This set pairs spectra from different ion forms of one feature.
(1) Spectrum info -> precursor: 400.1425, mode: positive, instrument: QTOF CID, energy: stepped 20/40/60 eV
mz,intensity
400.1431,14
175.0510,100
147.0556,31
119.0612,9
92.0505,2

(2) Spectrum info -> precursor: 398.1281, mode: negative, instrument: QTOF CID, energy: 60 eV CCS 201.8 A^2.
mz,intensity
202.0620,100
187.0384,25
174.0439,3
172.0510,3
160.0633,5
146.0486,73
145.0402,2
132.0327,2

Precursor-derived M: 399.1352 from 400.1425 as [M+H]+, 399.1354 from 398.1281 as [M-H]-.
1. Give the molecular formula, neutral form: C21H22ClN3O3
2. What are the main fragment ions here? from the [M-H]- precursor, 202.0620 C10H8N3O2-, 172.0510 C9H6N3O-
3. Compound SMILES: O=C(NCC1(c2ccccc2Cl)CCOCC1)c1ccc2[nH]c(=O)n(C)c2c1
